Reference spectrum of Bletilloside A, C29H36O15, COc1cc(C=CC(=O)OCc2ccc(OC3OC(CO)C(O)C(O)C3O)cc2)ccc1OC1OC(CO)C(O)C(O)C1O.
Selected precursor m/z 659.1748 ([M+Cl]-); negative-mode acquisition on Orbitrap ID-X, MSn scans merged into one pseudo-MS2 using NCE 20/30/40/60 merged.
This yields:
#M/Z, Abund, Annotation
89.040, 8, C7H5-
117.035, 10, C8H5O-
134.037, 100, C8H6O2-
149.061, 11, C9H9O2-
178.027, 7, C9H6O4-
193.050, 31, C10H9O4-
